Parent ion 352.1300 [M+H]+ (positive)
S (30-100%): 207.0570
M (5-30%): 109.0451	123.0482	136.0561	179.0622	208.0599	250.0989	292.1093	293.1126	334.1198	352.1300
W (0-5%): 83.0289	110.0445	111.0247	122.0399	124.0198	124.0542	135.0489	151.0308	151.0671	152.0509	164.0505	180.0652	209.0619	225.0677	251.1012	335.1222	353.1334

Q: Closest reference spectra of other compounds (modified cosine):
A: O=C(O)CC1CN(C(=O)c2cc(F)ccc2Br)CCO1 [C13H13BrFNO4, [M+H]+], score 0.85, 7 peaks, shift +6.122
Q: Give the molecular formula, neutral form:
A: C16H18FN3O5
Q: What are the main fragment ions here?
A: 292.1093 C14H15FN3O3+; 207.0570 C10H8FN2O2+; 179.0622 C9H8FN2O+
Q: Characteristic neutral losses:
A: C2H4O2 (acetic acid) to 292.1093
Q: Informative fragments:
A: 109.0451 = fluorobenzyl
Q: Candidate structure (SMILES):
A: O=C(O)CC1COCCN1C(=O)c1cc(N2CCNC2=O)ccc1F
Q: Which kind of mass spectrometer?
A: Bruker timsTOF Pro 2
Q: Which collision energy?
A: stepped 20/40/60 eV
Q: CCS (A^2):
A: 175.2
